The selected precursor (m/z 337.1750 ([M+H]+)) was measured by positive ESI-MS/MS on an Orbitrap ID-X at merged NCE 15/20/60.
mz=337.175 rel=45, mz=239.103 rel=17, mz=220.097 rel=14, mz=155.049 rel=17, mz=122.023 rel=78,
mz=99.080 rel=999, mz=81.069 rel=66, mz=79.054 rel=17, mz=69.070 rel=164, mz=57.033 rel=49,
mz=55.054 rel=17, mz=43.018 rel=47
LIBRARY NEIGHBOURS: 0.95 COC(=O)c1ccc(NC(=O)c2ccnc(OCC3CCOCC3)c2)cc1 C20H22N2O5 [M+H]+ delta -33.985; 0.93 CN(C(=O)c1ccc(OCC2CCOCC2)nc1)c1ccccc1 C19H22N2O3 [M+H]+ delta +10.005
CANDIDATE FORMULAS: C17H24N2O5 (-2.4 ppm), C17H30ClFOS (-3.8 ppm), C18H28N2S2 (-5.0 ppm); 18 CHNOPSFCl formulas within 5 ppm
FORMULA: C17H24N2O5
GROUPS: ester, amide, methoxy, pyridine
SMILES: COC(=O)CCCNC(=O)c1ccc(OCC2CCOCC2)nc1
